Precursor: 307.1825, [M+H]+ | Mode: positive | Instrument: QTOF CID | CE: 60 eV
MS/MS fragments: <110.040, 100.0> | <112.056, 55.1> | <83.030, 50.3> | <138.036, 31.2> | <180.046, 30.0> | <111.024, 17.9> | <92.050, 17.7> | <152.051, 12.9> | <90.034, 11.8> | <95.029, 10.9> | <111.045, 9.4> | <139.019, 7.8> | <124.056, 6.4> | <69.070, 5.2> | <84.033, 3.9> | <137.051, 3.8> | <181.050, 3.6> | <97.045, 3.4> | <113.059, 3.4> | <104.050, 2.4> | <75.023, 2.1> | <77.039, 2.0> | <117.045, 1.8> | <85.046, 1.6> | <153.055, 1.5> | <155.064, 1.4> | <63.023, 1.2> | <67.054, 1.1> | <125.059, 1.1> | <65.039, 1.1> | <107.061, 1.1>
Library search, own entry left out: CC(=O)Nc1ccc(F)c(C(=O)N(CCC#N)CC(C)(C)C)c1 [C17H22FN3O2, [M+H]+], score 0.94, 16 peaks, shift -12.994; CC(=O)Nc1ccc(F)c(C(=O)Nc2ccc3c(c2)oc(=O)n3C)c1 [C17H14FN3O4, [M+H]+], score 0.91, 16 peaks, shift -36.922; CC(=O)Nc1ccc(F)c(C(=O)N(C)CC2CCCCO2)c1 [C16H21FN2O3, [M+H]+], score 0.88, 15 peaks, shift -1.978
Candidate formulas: C10H23FN8S (+0.6 ppm), C14H24F2N2O3 (-0.9 ppm), C17H23FN2O2 (+2.8 ppm), C12H26N4O3S (+8.7 ppm), C12H21F3N6 (-9.0 ppm); 19 CHNOPSFCl formulas within 10 ppm
Proposed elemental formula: C17H23FN2O2
Putative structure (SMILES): CC(=O)Nc1ccc(F)c(C(=O)NCCCC2CCCC2)c1
